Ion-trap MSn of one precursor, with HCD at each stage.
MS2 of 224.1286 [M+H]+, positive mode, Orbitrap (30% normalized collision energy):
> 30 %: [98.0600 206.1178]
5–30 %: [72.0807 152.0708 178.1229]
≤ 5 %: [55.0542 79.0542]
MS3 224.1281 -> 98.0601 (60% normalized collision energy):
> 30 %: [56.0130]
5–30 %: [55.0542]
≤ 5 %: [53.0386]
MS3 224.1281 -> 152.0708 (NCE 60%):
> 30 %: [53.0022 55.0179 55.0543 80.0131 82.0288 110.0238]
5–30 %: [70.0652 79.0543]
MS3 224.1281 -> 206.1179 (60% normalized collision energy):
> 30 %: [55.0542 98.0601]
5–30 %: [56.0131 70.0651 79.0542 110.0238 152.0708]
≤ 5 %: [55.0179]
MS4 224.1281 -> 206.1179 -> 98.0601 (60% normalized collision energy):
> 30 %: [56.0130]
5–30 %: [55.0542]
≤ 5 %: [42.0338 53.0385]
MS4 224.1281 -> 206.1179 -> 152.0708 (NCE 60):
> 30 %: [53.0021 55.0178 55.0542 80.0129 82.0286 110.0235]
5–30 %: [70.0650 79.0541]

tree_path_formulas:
C12H18NO3+ -(C7H10O2)-> C5H8NO+
C12H18NO3+ -(C4H8O)-> C8H10NO2+
C12H18NO3+ -(H2O)-> C12H16NO2+ -(C7H8O)-> C5H8NO+
C12H18NO3+ -(H2O)-> C12H16NO2+ -(C4H6)-> C8H10NO2+
FORMULA: C12H17NO3
SMILES: O=C(O)C1CC=CCC1C(=O)N1CCCC1
